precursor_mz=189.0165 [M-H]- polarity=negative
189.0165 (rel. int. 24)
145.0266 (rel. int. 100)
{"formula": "C8H5F3O2", "precursor_ion": "C8H4F3O2-", "fragments": "145.0266 C7H4F3-", "groups": "carboxylic acid, benzene ring, trifluoromethyl", "smiles": "O=C(O)c1ccc(C(F)(F)F)cc1", "name": "4-(Trifluoromethyl)benzoic acid", "instrument": "Orbitrap ID-X", "collision_energy": "NCE 20/30/60 merged"}
